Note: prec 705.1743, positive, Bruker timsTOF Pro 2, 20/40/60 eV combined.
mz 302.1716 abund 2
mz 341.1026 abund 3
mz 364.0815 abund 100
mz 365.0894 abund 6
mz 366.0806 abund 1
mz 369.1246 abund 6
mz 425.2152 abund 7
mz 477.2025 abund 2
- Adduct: [2M+Na]+
- Candidate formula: C18H16ClN3O2
